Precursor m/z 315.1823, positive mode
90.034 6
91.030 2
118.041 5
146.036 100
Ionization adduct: [M+H]+. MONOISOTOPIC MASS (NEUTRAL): 314.1743. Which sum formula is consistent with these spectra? C17H22N4O2. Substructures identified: amide; pyrazole. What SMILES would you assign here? O=C(c1cnn2ncccc12)N(CC1CCCO1)C1CCCC1. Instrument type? Bruker timsTOF Pro 2. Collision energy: 60 eV.
